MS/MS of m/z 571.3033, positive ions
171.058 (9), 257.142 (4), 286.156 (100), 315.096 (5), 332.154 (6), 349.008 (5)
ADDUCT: [2M+H]+
NEUTRAL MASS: 285.1477
FORMULA: C16H19N3O2
PRECURSOR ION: C32H39N6O4+
SMILES: CC1COCCN(C(=O)c2ccc(-n3cccn3)cc2)C1
INSTRUMENT: Bruker timsTOF Pro 2
COLLISION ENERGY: 20 eV
CCS: 232.7
